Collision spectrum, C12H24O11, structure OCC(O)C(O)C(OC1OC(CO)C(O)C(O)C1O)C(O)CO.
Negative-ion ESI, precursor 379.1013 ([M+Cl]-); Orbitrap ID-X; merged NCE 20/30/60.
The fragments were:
59.0135 36 <C2H3O2->, 71.0134 14 <C3H3O2->, 89.0239 34 <C3H5O3->, 101.0239 14 <C4H5O3->, 113.0238 9 <C5H5O3->, 119.0343 10 <C4H7O4->, 131.0344 3 <C5H7O4->, 143.0341 7 <C6H7O4->, 161.0447 7 <C6H9O5->, 179.0551 25 <C6H11O6->, 343.1233 100 <C12H23O11->, 379.1002 27
